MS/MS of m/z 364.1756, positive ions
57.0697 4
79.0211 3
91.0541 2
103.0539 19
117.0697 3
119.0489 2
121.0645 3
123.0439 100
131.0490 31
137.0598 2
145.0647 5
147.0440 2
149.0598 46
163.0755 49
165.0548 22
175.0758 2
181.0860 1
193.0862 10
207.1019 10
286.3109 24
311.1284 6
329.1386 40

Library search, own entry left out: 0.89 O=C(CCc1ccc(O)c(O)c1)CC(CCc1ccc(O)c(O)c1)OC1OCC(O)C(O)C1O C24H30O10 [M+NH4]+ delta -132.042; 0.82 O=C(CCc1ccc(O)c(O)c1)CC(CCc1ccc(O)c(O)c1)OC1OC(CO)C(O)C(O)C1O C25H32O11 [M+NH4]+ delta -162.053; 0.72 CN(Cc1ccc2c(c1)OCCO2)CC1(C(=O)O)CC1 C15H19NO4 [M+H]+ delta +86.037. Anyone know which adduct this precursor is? [M+NH4]+. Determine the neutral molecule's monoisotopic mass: 346.1416. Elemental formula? C19H22O6. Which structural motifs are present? ketone, phenol, alcohol, benzene ring. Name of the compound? 1,7-bis(3,4-dihydroxyphenyl)-6-hydroxy-heptan-3-one. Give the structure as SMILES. O=C(CCc1ccc(O)c(O)c1)CCC(O)Cc1ccc(O)c(O)c1. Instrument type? Orbitrap ID-X. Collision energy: merged NCE 15/20/60.
